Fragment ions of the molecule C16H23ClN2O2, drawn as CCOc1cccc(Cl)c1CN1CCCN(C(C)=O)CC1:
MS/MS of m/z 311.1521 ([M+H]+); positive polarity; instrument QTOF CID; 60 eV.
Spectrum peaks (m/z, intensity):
169.0419 3 C9H10ClO+
151.0320 2 C9H8Cl+
141.0106 58 C7H6ClO+
139.0314 4 C8H8Cl+
134.0729 15
133.0650 12 C9H9O+
125.0157 100 C7H6Cl+
119.0494 2 C8H7O+
116.0624 8 C9H8+
115.0549 16 C9H7+
113.0160 12 C6H6Cl+
105.0704 27 C8H9+
103.0548 11 C8H7+
99.0001 19 C5H4Cl+
91.0544 10 C7H7+
89.0391 33 C7H5+
79.0547 9 C6H7+
77.0394 46 C6H5+
